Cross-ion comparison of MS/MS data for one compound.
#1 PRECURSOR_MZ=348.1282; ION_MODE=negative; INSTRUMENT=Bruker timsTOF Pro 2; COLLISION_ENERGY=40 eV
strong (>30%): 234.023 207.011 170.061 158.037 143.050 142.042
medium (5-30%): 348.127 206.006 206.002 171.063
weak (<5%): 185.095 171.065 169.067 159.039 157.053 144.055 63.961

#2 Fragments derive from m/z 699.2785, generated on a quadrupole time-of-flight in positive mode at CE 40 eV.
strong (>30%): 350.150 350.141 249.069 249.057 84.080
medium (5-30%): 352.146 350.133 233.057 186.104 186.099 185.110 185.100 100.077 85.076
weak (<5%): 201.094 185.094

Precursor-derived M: 349.1355 from 348.1282 as [M-H]-, 349.1356 from 699.2785 as [2M+H]+.
- What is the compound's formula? C18H23NO4S
- Peak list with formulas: from the [M-H]- precursor, 234.023 C11H8NO3S-, 207.011 C10H7O3S-, 143.050 C10H7O-, 142.042 C10H6O-, 63.961 O2S-
- Tentative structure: CCCOc1ccc2cc(S(=O)(=O)NCC3CCCO3)ccc2c1
